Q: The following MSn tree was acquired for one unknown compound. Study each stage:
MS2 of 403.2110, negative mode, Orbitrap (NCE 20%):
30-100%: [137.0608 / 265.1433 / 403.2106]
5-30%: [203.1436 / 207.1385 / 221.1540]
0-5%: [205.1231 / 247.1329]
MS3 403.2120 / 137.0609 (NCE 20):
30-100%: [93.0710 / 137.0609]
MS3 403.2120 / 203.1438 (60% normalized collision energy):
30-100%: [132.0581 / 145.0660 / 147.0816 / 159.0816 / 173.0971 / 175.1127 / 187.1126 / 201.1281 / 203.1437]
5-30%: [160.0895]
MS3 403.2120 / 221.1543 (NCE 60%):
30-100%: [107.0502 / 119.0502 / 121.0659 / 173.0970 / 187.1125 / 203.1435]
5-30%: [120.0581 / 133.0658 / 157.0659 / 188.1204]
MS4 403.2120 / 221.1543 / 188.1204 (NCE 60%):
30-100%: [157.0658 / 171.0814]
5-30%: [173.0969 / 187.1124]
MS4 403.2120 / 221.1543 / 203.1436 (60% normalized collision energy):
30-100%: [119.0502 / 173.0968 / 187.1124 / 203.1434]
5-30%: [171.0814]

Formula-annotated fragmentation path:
C23H31O6-, minus C15H22O4 gives C8H9O2-
C23H31O6-, minus C9H12O5 gives C14H19O-
C23H31O6-, minus C9H10O4 gives C14H21O2-, minus CH5O gives C13H16O-
C23H31O6-, minus C9H10O4 gives C14H21O2-, minus H2O gives C14H19O-
Q: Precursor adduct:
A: [M-H]-
Q: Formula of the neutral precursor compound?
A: C23H32O6
Q: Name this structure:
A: Ustusoic acid A
Q: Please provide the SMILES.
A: CC=CC=CC=CC(=O)OC1C=C(CO)C(O)(C(=O)O)C2(C)CCCC(C)(C)C12
Q: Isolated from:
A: Aspergillus ustus
